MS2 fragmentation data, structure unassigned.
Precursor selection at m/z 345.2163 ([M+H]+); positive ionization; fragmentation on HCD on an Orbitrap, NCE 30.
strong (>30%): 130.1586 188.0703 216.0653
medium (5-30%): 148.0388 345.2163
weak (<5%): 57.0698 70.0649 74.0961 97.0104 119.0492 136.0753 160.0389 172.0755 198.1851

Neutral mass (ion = [M+H]+): 345.2163 - 1.0073 = 344.2090 Da.
How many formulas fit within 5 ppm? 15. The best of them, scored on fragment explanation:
C10H26F2N8O3 -1.7 ppm, 91%
C20H28N2O3 -2.8 ppm, 100%
C11H30FN6O3P -3.1 ppm, 92%
C12H30ClFN6O2 -3.7 ppm, 91%
C13H28N8OS -4.8 ppm, 95%
Fragment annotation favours C20H28N2O3, with a -2.8 ppm error and RDBE of 8.
So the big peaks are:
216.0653 C12H10NO3+, loss of C8H19N
198.1851 C12H24NO+, loss of C8H5NO2
188.0703 C11H10NO2+, loss of C9H19NO
160.0389 C9H6NO2+, loss of C11H23NO
148.0388 C8H6NO2+, loss of C12H23NO
136.0753 C8H10NO+, loss of C12H19NO2
130.1586 C8H20N+, loss of C12H9NO3
Rough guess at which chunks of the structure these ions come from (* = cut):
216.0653 *C(=O)CCCN1C(=O)c2ccccc2C1=O
198.1851 *CCCC(=O)N(CC(C)C)CC(C)C
188.0703 *CCCN1C(=O)c2ccccc2C1=O
160.0389 *CN1C(=O)c2ccccc2C1=O
The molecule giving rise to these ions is C(C)(C)CN(CC(C)C)C(=O)CCCN1C(=O)c2ccccc2C1=O (C20H28N2O3).
